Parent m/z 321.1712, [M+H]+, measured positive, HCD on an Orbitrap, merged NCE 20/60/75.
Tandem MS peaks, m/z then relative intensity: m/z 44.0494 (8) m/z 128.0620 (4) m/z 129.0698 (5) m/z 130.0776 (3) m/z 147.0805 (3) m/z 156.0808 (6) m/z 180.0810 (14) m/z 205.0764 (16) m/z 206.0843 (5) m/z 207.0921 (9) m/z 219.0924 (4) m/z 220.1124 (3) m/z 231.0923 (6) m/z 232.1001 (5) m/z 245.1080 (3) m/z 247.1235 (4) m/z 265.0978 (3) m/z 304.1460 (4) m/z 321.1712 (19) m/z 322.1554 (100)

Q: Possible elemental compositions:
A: C19H20N4O (+0.7 ppm), C11H21F5N4O (+1.2 ppm), C17H25N2O2P (-4.5 ppm); 14 CHNOPSFCl formulas within 5 ppm
Q: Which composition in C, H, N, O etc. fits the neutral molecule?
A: C19H20N4O
Q: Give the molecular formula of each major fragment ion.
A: 207.0921 C14H11N2+, 205.0764 C14H9N2+, 44.0494 C2H6N+
Q: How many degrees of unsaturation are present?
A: 12
Q: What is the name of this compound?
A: Niraparib
Q: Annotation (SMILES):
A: NC(=O)c1cccc2cn(-c3ccc(C4CCCNC4)cc3)nc12
